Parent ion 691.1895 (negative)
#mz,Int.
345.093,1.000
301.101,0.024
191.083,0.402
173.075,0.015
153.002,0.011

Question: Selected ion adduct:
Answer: [2M-H]-
Question: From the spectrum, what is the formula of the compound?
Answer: C17H18N2O4S
Question: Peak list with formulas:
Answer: 191.083 C10H11N2O2-
Question: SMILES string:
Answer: O=C(O)CC(NC(=O)c1cc2c([nH]c1=O)CCCC2)c1cccs1
Question: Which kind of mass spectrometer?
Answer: Bruker timsTOF Pro 2
Question: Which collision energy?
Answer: 20/40/60 eV combined
Question: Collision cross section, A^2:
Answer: 241.7
